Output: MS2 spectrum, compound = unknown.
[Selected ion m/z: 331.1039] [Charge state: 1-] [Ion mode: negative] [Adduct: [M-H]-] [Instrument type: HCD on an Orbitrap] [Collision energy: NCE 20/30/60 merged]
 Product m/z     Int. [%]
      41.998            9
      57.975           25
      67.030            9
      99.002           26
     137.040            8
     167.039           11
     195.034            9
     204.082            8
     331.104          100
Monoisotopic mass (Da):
332.1107
Calculated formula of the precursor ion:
C16H16FN4OS-
Going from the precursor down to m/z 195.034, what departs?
C9H9F
Which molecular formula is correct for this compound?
C16H17FN4OS
Degree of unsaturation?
10
Annotated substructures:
amide, benzene ring, aryl fluoride
Candidate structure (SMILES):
C1(NC(=O)C2(c3ccc(F)cc3)CC2)CN(c2nnc(C)s2)C1
